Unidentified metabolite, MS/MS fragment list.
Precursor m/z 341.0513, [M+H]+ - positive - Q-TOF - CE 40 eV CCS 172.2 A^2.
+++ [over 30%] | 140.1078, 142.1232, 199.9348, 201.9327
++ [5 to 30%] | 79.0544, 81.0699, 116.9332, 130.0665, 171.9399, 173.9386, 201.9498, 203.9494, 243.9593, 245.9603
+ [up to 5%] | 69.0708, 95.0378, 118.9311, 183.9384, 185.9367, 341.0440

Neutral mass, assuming [M+H]+: 341.0513 - 1.0073 = 340.0440 Da.
Elemental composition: C14H17BrN2O3, +5.2 ppm, RDBE 7.
What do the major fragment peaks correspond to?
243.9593 C8H7BrNO3+, loss of C6H11N
201.9498 C6H5BrNO2+, loss of C8H13NO
199.9348 C6H3BrNO2+, loss of C8H15NO
171.9399 C5H3BrNO+, loss of C9H15NO2
142.1232 C8H16NO+, loss of C6H2BrNO2
140.1078 C8H14NO+, loss of C6H4BrNO2
81.0699 C6H9+, loss of C8H9BrN2O3
79.0544 C6H7+, loss of C8H11BrN2O3
69.0708 C5H9+, loss of C9H9BrN2O3
Observed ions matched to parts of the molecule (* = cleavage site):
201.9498 *C(=O)c1c[nH]c(=O)c(Br)c1
199.9348 *C(=O)c1c[nH]c(=O)c(Br)c1
171.9399 *c1c[nH]c(=O)c(Br)c1
142.1232 *N1CCOC2CCCCC21
Final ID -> O=C(c1c[nH]c(=O)c(Br)c1)N1CCOC2CCCCC21 | C14H17BrN2O3
